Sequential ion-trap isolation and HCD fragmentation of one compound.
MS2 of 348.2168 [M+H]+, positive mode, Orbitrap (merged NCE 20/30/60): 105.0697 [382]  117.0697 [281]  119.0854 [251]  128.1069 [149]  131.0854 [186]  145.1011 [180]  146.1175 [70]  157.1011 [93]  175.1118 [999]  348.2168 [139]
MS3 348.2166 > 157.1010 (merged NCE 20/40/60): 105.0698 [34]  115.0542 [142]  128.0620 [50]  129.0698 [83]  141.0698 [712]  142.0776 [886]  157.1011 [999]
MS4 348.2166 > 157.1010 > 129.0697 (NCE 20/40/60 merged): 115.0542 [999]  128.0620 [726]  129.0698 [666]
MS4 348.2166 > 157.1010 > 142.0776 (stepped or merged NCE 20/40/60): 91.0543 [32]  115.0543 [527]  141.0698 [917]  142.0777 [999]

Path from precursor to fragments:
C20H30NO4+ -(C8H17NO4)-> C12H13+ -(C2H4)-> C10H9+
C20H30NO4+ -(C8H17NO4)-> C12H13+ -(CH3)-> C11H10+
Neutral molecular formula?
C20H29NO4
Structure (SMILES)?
COCC1(O)CCN(C(=O)C2(c3ccc(C)cc3)CCOCC2)CC1
